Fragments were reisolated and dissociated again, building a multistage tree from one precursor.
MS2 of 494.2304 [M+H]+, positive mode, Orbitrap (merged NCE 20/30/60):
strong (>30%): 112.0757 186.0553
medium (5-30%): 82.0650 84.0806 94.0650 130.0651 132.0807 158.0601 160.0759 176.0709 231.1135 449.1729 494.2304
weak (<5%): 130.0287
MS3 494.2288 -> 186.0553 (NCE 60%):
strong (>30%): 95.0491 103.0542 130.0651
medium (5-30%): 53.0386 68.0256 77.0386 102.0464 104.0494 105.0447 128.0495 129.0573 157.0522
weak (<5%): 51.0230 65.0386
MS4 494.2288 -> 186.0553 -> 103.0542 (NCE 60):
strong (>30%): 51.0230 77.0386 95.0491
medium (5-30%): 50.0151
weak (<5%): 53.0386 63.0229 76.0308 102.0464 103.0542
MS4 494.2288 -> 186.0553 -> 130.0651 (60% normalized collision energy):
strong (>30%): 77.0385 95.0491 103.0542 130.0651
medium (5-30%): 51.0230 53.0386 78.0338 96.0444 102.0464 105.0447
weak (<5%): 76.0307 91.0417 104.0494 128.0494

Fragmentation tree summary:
C28H28N7O2+ -(C17H20N6)-> C11H8NO2+ -(C2O2)-> C9H8N+
1. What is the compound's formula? C28H27N7O2
2. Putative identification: JNK-IN-7
3. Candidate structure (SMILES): CN(C)CC=CC(=O)Nc1cccc(C(=O)Nc2ccc(Nc3nccc(-c4cccnc4)n3)cc2)c1
